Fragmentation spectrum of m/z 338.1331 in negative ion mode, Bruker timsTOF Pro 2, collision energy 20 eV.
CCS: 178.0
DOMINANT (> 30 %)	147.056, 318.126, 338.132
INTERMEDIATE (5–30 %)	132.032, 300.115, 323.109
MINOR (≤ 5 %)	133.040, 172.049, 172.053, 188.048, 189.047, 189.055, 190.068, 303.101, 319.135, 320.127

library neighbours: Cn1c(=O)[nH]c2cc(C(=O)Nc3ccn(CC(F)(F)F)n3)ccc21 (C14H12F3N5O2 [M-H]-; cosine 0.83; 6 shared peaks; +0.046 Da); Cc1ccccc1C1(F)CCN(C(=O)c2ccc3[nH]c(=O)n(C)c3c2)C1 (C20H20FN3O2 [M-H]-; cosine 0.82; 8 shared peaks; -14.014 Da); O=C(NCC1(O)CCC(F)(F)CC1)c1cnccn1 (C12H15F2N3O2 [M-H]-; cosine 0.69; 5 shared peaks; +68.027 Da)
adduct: [M-H]-
formula: C16H19F2N3O3
fragments: 323.109 C15H15F2N3O3-, 318.126 C16H17FN3O3-, 300.115 C16H15FN3O2-, 147.056 C8H7N2O-, 132.032 C7H4N2O-
groups: amide; alcohol; methoxy; pyridine; pyrazole
name: N-[(4,4-difluoro-1-hydroxycyclohexyl)methyl]-4-methoxypyrazolo[1,5-a]pyridine-3-carboxamide
smiles: COc1cccn2ncc(C(=O)NCC3(O)CCC(F)(F)CC3)c12
